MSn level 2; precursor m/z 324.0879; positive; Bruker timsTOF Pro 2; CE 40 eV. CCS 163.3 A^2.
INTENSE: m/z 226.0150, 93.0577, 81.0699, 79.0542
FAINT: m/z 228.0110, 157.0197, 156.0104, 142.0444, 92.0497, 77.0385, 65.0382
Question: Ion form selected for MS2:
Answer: [M+H]+
Question: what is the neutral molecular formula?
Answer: C13H16F3NO3S
Question: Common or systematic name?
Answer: 4-[(2-trifluoromethanesulfonylphenyl)amino]cyclohexan-1-ol
Question: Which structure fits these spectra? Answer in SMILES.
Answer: c1(S(=O)(=O)C(F)(F)F)ccccc1NC1CCC(O)CC1
